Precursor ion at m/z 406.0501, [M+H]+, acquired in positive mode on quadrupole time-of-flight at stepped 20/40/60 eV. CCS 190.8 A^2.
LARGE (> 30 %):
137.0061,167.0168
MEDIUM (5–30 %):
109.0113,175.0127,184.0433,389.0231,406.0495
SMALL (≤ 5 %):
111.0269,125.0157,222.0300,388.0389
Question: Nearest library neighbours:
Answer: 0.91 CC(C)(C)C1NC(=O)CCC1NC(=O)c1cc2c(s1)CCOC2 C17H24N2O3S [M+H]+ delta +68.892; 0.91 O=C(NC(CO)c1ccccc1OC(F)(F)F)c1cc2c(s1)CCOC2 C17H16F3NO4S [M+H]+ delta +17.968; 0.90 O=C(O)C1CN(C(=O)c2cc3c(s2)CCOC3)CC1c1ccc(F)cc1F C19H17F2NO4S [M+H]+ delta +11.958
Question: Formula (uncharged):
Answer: C17H15ClF3NO3S
Question: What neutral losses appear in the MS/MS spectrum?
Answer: H3N (ammonia) to 389.0231
Question: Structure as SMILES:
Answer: O=C(NC(CO)c1ccc(Cl)cc1C(F)(F)F)c1cc2c(s1)CCOC2
Question: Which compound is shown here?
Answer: N-{1-[4-chloro-2-(trifluoromethyl)phenyl]-2-hydroxyethyl}-4H,6H,7H-thieno[3,2-c]pyran-2-carboxamide
